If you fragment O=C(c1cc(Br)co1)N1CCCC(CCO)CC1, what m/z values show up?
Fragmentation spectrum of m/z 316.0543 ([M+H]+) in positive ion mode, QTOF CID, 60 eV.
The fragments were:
LARGE:
172.9237 [C5H2BrO2+], 116.9340 [C3H2Br+]
MEDIUM:
144.9286 [C4H2BrO+]
